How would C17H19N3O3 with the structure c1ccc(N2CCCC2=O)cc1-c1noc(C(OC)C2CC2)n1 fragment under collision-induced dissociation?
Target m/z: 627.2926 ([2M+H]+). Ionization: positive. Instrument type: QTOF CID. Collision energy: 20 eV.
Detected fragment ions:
314.1495 100 C17H20N3O3+
282.1237 13 C16H16N3O2+
